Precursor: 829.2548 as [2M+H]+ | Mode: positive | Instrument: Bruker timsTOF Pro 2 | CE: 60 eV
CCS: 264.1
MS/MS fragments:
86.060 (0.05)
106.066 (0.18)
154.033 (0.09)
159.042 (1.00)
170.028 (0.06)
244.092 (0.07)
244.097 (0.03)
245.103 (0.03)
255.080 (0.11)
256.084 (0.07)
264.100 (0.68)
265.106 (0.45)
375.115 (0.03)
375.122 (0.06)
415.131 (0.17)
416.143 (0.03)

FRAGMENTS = 106.066 C7H8N+; 86.060 C4H8NO+
FORMULA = C19H21F3N2O3S
SMILES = Cc1ccc(NCc2ccccc2C(F)(F)F)cc1S(=O)(=O)N1CCOCC1
NAME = 4-methyl-3-(morpholine-4-sulfonyl)-N-{[2-(trifluoromethyl)phenyl]methyl}aniline
